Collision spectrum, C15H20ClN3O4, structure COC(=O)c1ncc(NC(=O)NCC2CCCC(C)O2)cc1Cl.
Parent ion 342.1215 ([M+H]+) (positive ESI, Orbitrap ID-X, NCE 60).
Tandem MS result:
67.0541 30
90.0104 28
91.0290 68
92.0368 20
95.0854 62
99.9948 50
110.0474 32
115.9897 23
127.0056 302
145.0162 999
155.0005 63
170.9955 200
173.0112 145
198.9903 49
